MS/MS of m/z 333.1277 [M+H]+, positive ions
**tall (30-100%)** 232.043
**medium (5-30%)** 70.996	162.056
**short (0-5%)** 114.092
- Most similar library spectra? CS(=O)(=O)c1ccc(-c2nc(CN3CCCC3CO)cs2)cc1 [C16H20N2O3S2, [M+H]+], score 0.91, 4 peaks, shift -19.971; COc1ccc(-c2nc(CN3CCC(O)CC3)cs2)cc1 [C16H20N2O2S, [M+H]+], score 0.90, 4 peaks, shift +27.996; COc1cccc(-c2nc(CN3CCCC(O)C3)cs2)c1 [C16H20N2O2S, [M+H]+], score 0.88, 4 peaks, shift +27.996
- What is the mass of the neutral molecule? 332.1195
- Which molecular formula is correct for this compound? C17H20N2O3S
- Mass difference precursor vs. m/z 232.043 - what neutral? C5H11NO
- Equivalents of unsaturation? 9
- Functional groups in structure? ester; alcohol; methoxy; tertiary amine; benzene ring; piperidine; thiazole
- What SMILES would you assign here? N1(Cc2csc(-c3ccc(C(=O)OC)cc3)n2)CCC(O)CC1
- Which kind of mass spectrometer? Bruker timsTOF Pro 2
- Collision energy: 40 eV
- Collision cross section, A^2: 184.8
